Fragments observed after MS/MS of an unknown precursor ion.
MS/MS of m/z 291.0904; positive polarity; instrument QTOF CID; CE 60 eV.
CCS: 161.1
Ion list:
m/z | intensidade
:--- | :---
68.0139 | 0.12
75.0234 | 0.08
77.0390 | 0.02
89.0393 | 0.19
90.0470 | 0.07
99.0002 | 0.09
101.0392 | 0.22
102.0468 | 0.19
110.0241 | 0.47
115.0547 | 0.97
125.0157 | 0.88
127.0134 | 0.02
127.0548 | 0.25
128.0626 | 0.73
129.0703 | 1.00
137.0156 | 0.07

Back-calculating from [M+H]+, 291.0904 - 1.0073 yields a neutral mass of 290.0831 Da.
Mass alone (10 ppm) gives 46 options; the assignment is C15H15ClN2O2, error +3.2 ppm, RDBE 9.
Peak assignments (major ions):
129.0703 C10H9+, loss of C5H7ClN2O2
128.0626 C10H8+, loss of C5H8ClN2O2
125.0157 C7H6Cl+, loss of C8H10N2O2; chlorobenzyl
115.0547 C9H7+, loss of C6H9ClN2O2
110.0241 C5H4NO2+, loss of C10H12ClN
Substructures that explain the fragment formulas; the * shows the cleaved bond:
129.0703 *CC1(c2ccccc2*)CC1
128.0626 *CC1(c2ccccc2*)CC1
115.0547 *c1ccccc1C1(*)CC1
110.0241 *C(=O)c1ncoc1C
Structure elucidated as Cc1ocnc1C(=O)NCC1(c2ccccc2Cl)CC1; its formula is C15H15ClN2O2.
